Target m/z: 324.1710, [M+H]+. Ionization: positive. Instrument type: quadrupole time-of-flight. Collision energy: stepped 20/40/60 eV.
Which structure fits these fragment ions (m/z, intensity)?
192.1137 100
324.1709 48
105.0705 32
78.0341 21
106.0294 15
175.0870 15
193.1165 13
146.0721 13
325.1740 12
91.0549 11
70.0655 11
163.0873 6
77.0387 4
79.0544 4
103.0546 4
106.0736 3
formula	C19H21N3O2
smiles	O=C(NC1CCN(C(=O)CCc2ccccc2)C1)c1ccccn1
